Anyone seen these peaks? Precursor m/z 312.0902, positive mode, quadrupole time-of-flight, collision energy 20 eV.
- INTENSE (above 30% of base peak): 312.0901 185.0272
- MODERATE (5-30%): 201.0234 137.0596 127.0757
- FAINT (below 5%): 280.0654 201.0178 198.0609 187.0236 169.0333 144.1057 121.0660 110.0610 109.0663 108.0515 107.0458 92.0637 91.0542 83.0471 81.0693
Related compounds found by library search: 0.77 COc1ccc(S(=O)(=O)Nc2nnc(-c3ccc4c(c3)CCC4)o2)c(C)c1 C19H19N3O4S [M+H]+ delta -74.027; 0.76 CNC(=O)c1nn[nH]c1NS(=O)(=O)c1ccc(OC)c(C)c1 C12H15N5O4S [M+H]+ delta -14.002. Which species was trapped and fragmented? [M+H-CH3OH]+. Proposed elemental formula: C15H21NO6S. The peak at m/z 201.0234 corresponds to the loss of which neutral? C6H9NO. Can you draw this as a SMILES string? COCc1ccc(OC)c(S(=O)(=O)N(C)C2CC(C(=O)O)C2)c1. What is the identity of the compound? (1s,3s)-3-[N-methyl-2-methoxy-5-(methoxymethyl)benzenesulfonamido]cyclobutane-1-carboxylic acid.
